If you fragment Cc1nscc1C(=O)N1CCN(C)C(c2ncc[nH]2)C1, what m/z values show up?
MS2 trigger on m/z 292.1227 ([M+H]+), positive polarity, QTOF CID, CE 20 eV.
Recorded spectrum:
MAJOR	224.0858, 292.1233
MODERATE	69.0450, 98.0847, 226.0831
MINOR	126.0016
CCS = 163.6
